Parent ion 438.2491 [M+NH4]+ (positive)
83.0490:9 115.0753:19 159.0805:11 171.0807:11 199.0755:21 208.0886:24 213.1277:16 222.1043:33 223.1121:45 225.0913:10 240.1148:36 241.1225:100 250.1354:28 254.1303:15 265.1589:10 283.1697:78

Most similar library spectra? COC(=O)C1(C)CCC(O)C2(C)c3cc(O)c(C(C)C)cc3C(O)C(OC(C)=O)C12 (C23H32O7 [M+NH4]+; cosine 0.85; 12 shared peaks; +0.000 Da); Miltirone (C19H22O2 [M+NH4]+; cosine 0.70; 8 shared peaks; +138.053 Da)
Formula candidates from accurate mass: C23H32O7 (+1.1 ppm), C17H33N4O6P (+3.6 ppm), C16H35ClF2N4O2S (+3.7 ppm); 55 CHNOPSFCl formulas within 5 ppm
Elemental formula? C23H32O7
Which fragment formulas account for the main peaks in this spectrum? 283.1697 C19H23O2+, 241.1225 C16H17O2+, 223.1121 C16H15O+
Name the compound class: Diterpenoids
Molecular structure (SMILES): O=C(C)OC1C(O)c2cc(C(C)C)cc(O)c2C2(C)C(O)CCC(C)(C(=O)OC)C12
Which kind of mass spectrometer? Orbitrap ID-X
CE: 60% (normalized)
